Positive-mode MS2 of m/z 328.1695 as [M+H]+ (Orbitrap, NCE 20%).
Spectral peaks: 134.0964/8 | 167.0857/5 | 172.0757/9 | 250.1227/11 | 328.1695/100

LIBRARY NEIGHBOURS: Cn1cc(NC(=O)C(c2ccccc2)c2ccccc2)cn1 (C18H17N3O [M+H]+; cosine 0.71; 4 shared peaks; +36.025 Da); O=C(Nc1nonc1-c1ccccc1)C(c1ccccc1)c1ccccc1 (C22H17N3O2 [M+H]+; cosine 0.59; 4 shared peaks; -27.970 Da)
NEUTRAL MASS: 327.1623
FORMULA: C23H21NO
FRAGMENTS: 250.1227 C17H16NO+; 172.0757 C11H10NO+; 167.0857 C13H11+; 134.0964 C9H12N+
GROUPS: amide, benzene ring
SMILES: O=C(C(c1ccccc1)c1ccccc1)N1CCCc2ccccc21
NAME: 1-(diphenylacetyl)-1,2,3,4-tetrahydroquinoline
